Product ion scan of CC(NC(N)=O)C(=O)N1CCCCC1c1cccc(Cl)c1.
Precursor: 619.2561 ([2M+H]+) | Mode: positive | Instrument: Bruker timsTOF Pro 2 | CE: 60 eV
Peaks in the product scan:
99.057;0.08(C4H7N2O+) 115.050;0.03(C4H7N2O2+) 143.088;0.04 196.088;1.00(C11H15ClN+) 267.126;0.29(C14H20ClN2O+)
CCS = 230.9
